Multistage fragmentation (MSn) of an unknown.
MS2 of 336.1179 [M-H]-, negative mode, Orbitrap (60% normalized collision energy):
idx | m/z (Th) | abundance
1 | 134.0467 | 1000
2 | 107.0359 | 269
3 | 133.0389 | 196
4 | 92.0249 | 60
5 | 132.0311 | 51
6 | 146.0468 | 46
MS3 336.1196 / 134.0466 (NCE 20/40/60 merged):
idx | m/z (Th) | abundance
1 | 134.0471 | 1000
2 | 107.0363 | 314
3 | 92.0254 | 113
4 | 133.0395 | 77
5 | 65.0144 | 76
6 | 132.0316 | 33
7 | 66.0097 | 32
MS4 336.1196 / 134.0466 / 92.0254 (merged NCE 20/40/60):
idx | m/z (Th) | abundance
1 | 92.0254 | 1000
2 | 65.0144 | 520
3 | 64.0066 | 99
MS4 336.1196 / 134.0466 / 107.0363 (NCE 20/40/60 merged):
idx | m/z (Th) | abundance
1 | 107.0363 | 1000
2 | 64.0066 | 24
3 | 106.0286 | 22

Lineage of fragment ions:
C14H13F3N7-, minus C9H9F3N2 gives C5H4N5-, minus CH2N2 gives C4H2N3-
C14H13F3N7-, minus C9H9F3N2 gives C5H4N5-, minus CHN gives C4H3N4-
Based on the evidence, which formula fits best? C14H14F3N7
Deduced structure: c1nc(NCc2nc(C(F)(F)F)n3c2CCCC3)c2[nH]cnc2n1
